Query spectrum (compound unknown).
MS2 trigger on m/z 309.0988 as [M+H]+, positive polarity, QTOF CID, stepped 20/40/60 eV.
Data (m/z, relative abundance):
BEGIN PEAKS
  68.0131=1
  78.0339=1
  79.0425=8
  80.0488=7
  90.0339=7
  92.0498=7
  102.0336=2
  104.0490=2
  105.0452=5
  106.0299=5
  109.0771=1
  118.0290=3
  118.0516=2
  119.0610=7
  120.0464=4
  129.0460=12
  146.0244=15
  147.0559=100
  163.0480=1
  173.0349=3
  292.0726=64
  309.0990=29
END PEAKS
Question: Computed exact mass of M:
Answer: 308.0909
Question: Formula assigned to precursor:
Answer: C16H13N4O3+
Question: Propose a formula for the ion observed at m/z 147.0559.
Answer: C8H7N2O+
Question: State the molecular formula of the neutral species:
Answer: C16H12N4O3
Question: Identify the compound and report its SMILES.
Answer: NC(=O)c1ccc(NC(=O)c2cc(-c3cccnc3)on2)cc1
Question: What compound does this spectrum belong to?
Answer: N-(4-carbamoylphenyl)-5-(pyridin-3-yl)-1,2-oxazole-3-carboxamide
